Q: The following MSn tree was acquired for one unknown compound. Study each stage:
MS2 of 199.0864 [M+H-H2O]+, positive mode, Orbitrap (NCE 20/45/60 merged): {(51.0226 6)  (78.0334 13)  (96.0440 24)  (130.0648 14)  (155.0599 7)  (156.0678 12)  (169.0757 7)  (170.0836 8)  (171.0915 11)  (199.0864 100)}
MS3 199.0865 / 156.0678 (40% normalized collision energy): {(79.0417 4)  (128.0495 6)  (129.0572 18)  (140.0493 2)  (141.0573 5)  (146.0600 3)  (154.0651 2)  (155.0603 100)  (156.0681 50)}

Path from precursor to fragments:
C12H11N2O+, minus C2H3O gives C10H8N2+
FORMULA	C12H12N2O2
SMILES	Cc1cc(C(=O)O)c(C)n1-c1ccccn1
NAME	2,5-dimethyl-1-(pyridin-2-yl)-1H-pyrrole-3-carboxylic acid
